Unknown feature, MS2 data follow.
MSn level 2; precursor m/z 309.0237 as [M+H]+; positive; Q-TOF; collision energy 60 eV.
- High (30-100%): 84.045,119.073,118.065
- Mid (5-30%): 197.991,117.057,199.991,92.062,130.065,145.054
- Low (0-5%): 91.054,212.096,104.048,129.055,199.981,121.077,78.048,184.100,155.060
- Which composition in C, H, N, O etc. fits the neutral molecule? C13H13BrN2O2
- Can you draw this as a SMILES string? O=C1CCC(C(=O)N2CCc3ccc(Br)cc32)N1
